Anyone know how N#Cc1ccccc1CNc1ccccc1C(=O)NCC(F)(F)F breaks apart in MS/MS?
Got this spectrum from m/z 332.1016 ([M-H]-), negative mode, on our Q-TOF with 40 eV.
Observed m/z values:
less abundant | 141.045 [C9H5N2-]; 169.040; 245.071 [C16H9N2O-]
abundant | 102.035 [C7H4N-]; 145.041 [C8H5N2O-]; 156.033; 217.077 [C15H9N2-]; 233.072 [C15H9N2O-]
